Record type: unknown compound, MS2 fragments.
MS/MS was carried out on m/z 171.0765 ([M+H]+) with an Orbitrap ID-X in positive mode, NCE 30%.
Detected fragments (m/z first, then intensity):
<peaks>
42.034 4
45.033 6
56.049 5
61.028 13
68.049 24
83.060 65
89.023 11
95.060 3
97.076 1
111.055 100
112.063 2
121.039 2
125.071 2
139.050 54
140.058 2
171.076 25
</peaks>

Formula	C7H10N2O3
Smiles	COC(C(=O)O)c1cnn(C)c1
Name	2-methoxy-2-(1-methyl-1H-pyrazol-4-yl)acetic acid
